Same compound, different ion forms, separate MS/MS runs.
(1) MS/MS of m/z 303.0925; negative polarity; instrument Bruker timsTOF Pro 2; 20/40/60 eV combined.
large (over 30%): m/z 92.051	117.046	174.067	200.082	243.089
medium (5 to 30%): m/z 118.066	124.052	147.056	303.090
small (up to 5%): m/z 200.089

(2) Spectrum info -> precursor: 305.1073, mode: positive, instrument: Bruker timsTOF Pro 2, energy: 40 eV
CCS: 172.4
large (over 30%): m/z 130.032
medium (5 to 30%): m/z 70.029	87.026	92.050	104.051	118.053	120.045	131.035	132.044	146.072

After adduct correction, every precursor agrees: 304.0998 from 303.0925 as [M-H]-; 304.1000 from 305.1073 as [M+H]+.
FORMULA	C14H16N4O2S
FRAGMENTS	from the [M-H]- precursor, 243.089 C12H11N4O2-; 200.082 C11H10N3O-; 174.067 C9H8N3O-; 117.046 C7H5N2-; 92.051 C6H6N-
SMILES	c1cccc(N2N=C(C(=O)N3CCSCC3)NCC2=O)c1
